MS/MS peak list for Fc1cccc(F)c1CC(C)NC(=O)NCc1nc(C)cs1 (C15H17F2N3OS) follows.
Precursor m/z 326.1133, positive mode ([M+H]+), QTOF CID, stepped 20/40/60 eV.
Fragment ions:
70.9962;23
72.0038;44
85.0114;24
112.0224;999
127.0363;166
129.0490;461
155.0279;136
172.0940;58
